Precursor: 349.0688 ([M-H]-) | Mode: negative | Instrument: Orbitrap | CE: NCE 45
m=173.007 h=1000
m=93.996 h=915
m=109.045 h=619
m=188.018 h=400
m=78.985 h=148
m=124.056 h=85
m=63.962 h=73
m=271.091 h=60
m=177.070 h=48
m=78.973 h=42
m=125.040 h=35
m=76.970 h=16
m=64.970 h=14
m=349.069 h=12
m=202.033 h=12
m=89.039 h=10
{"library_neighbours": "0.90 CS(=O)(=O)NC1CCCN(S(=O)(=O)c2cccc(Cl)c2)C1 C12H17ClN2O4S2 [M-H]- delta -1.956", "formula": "C13H19FN2O4S2", "fragments": "271.091 C12H16FN2O2S-; 177.070 C6H13N2O2S-; 109.045 C7H6F-; 93.996 CH4NO2S-; 78.985 CH3O2S-; 78.973 HNO2S-; 63.962 O2S-", "smiles": "Cc1ccc(S(=O)(=O)N2CCCC(NS(C)(=O)=O)C2)cc1F"}
